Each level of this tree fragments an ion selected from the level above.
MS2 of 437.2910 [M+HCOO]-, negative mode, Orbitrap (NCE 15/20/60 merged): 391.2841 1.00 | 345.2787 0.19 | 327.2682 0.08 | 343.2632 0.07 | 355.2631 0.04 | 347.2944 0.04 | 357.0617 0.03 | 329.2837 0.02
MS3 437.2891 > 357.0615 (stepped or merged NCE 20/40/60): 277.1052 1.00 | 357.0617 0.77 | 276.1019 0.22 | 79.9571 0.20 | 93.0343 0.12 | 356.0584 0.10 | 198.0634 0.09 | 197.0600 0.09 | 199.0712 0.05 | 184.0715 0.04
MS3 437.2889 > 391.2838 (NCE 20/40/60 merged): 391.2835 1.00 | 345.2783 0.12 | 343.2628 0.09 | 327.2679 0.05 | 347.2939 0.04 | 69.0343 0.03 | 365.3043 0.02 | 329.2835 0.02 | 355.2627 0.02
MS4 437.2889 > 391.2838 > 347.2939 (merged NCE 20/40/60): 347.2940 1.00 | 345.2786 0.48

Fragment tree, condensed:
C25H41O6- -(CH2O2)-> C24H39O4- -(CO2)-> C23H39O2-
- Composition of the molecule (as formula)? C24H40O4
- Class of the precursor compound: Bile acids, alcohols and derivatives
- Write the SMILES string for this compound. CC(CCC(=O)O)C1CCC2C3CCC4CC(O)CCC4(C)C3CC(O)C12C
- Molecule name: Deoxycholic acid
- Main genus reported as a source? Homo
